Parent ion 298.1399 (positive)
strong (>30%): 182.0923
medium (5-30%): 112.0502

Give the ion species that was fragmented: [M+H]+. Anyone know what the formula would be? C13H19N3O5. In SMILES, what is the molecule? CC(C)C(=O)Nc1ccn(C2CC(O)C(CO)O2)c(=O)n1. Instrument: Orbitrap ID-X. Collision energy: NCE 15.
